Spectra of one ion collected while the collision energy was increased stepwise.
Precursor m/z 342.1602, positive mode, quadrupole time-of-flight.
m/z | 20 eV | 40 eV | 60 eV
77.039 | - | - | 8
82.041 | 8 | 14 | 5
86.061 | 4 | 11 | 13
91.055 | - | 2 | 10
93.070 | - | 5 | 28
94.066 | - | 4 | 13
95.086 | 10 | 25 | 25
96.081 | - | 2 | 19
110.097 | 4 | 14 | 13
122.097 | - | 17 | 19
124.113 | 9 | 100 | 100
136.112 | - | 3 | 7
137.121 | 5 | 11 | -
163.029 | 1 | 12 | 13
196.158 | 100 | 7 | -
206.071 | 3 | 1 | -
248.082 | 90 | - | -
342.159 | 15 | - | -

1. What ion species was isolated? [M+H]+
2. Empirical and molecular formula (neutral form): C14H23N5O3S
3. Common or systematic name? 1-{4-[(1-methyl-1H-1,2,3-triazol-5-yl)sulfonyl]-1,4-diazaspiro[5.5]undecan-1-yl}ethan-1-one
4. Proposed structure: C1CN(S(=O)(=O)c2cnnn2C)CC2(CCCCC2)N1C(C)=O
